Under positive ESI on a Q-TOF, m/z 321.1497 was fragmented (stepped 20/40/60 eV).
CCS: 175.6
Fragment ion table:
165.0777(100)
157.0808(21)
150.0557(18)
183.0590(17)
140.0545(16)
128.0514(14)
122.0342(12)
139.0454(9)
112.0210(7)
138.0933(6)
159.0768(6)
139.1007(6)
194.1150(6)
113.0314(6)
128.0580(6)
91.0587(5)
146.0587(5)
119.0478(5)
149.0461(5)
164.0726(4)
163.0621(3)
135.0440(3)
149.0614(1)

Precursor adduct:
[M+H]+
Neutral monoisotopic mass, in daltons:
320.1419
Composition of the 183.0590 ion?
C8H11N2OS+
Anyone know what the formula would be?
C14H20N6OS
Report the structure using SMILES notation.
Cc1csc(C(C)CNC(=O)Nc2cnc(N(C)C)nc2)n1
Known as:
1-[2-(dimethylamino)pyrimidin-5-yl]-3-[2-(4-methyl-1,3-thiazol-2-yl)propyl]urea
